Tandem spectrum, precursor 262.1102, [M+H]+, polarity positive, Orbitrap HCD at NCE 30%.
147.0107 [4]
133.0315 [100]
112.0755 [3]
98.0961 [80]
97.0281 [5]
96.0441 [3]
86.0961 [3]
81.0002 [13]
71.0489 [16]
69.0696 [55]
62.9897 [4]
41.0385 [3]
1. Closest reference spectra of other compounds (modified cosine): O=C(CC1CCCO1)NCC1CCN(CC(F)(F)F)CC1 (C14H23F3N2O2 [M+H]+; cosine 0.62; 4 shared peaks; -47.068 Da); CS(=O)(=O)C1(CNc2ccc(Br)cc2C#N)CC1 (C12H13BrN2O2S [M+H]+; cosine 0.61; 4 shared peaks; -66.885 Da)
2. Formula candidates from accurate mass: C12H12FN5O (+1.3 ppm), C8H17F2NO6 (+2.0 ppm), C11H19NO4S (-2.1 ppm); 6 CHNOPSFCl formulas within 5 ppm
3. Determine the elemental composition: C11H19NO4S
4. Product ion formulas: 133.0315 C5H9O2S+, 98.0961 C6H12N+, 81.0002 CH5O2S+, 71.0489 C4H7O+, 69.0696 C5H9+
5. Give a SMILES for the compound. CS(=O)(=O)CC1(C(=O)NC2CCCC2)COC1
